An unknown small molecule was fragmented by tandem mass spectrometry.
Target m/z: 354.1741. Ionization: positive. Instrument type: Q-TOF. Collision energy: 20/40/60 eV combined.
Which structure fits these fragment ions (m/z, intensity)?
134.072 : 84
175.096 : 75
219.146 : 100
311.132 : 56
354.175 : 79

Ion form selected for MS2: [M+H]+
Formula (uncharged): C19H20FN5O
Inferred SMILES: Cc1nnc(N2CCN(C(=O)Cc3ccccc3F)CC2)c(C#N)c1C
